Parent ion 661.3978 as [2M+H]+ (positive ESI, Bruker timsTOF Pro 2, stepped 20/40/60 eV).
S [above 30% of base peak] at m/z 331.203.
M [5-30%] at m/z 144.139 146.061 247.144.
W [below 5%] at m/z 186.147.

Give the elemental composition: C19H26N2O3. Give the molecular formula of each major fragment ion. 331.203 C19H27N2O3+, 146.061 C9H8NO+, 144.139 C8H18NO+. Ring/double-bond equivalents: 8. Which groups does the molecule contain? amide; lactam; benzene ring. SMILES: CC(C)N(C(=O)CC1CC(=O)Nc2ccccc21)C1CCOCC1.
